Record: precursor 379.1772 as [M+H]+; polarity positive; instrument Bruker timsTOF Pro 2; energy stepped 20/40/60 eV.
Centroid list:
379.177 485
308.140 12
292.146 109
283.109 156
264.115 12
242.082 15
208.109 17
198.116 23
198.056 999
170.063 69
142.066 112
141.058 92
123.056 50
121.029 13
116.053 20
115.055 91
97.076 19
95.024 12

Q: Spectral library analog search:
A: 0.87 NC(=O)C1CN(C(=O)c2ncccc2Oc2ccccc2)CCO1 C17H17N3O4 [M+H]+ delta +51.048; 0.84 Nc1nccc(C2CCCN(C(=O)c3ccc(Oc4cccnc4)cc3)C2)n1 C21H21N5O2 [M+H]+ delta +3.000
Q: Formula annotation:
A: C21H22N4O3
Q: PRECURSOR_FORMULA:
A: C21H23N4O3+
Q: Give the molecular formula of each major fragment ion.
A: 283.109 C16H15N2O3+, 198.056 C12H8NO2+, 142.066 C10H8N+
Q: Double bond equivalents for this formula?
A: 13
Q: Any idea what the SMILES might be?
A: CCn1cc(C2CN(C(=O)c3ccc(Oc4cccnc4)cc3)CCO2)cn1
